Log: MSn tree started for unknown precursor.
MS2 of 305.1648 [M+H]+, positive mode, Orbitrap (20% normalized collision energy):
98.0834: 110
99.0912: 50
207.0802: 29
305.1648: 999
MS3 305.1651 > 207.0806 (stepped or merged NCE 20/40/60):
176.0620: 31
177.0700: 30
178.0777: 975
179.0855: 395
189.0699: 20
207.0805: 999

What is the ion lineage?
C20H21N2O+ -(C5H10N2)-> C15H11O+
1. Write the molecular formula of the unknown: C20H20N2O
2. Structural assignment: CN1CCN(c2cc3ccccc3c(=O)c3ccccc23)CC1
